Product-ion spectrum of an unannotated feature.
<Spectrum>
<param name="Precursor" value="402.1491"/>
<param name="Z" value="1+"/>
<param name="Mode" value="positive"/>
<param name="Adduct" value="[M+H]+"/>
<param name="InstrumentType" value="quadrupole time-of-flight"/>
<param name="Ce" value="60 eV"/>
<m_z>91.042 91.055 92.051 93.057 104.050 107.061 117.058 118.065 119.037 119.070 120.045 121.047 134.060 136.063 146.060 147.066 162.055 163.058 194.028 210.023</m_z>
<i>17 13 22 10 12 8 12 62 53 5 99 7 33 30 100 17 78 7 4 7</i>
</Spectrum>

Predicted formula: C20H23N3O4S. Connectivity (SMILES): CC(C)(C)NC(=O)c1ccc(NS(=O)(=O)c2ccc3c(c2)CCC(=O)N3)cc1.
